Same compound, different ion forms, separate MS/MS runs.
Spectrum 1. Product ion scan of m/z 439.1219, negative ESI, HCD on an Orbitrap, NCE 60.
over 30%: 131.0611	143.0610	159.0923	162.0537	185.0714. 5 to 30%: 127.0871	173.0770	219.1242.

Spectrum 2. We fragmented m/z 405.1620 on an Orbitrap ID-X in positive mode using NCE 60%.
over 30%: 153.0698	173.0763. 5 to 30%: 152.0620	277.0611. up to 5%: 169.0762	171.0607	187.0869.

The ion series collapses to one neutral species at 404.1525 from 439.1219 as [M+Cl]-, 404.1547 from 405.1620 as [M+H]+.
Elemental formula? C24H21FN2O3
Q: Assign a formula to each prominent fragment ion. from the [M+Cl]- precursor, 185.0714 C11H9N2O-, 173.0770 C12H10F-, 159.0923 C10H11N2-, 143.0610 C9H7N2-, 131.0611 C8H7N2-
Give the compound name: ONO-AE3-208
Give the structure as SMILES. CC(C(=O)Nc1cc(C#N)ccc1CCCC(=O)O)c1ccc(F)c2ccccc12
